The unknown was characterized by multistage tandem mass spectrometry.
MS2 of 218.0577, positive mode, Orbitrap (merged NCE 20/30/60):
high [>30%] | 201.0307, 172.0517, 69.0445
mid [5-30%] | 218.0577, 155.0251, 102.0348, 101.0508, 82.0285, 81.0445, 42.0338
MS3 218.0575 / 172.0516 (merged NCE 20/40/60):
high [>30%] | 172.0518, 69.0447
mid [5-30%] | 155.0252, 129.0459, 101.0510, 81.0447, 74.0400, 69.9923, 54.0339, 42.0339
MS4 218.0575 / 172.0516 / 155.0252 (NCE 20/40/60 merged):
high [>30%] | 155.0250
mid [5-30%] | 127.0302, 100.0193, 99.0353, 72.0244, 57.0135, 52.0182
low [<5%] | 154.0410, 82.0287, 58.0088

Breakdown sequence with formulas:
C7H9FN3O4+, minus CH2O2 gives C6H7FN3O2+, minus H3N gives C6H4FN2O2+
1. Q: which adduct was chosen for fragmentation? [M+H]+
2. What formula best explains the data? C7H8FN3O4
3. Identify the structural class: Organic acids and derivatives > Carboxylic acids and derivatives > Amino acids, peptides, and analogues
4. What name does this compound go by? (S)-(-)-5-fluorowillardiine
5. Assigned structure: NC(Cn1cc(F)c(=O)[nH]c1=O)C(=O)O
